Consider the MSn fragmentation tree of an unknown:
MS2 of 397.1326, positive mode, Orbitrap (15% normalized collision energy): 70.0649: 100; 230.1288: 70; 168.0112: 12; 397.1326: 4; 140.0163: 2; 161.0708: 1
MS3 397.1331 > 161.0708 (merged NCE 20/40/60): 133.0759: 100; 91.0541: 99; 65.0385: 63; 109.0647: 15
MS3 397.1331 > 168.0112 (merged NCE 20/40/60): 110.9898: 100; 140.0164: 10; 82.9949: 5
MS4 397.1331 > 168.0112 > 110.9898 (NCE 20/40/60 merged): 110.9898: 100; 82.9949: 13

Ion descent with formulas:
C20H21N4O3S+ -(C11H12N2O2S)-> C9H9N2O+
C20H21N4O3S+ -(C13H15N3O)-> C7H6NO2S+ -(C2H3NO)-> C5H3OS+
{"adduct": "[M+H]+", "formula": "C20H20N4O3S", "smiles": "Cc1cccc(-c2noc(C3CCCN3C(=O)CNC(=O)c3cccs3)n2)c1", "name": "N-(2-{2-[3-(3-METHYLPHENYL)-1,2,4-OXADIAZOL-5-YL]PYRROLIDIN-1-YL}-2-OXOETHYL)THIOPHENE-2-CARBOXAMIDE"}
